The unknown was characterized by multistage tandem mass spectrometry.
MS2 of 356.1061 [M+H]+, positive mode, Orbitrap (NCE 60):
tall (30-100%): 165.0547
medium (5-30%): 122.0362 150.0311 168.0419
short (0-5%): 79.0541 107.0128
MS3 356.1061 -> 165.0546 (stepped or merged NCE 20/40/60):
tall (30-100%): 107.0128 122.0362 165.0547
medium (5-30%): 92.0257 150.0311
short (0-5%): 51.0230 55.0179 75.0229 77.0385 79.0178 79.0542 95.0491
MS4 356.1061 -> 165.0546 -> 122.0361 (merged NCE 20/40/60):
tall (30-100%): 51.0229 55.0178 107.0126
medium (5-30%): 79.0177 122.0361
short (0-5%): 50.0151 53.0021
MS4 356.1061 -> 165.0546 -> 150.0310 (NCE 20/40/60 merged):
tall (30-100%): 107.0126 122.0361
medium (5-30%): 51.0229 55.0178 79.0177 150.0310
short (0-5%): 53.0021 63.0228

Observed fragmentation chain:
C18H18N3O3S+ -(C9H9N3S)-> C9H9O3+ -(C2H3O)-> C7H6O2+
C18H18N3O3S+ -(C9H9N3S)-> C9H9O3+ -(CH3)-> C8H6O3+
1. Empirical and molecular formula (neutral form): C18H17N3O3S
2. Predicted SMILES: COc1cccc(OC)c1C(=O)Nc1nnc(-c2ccccc2C)s1
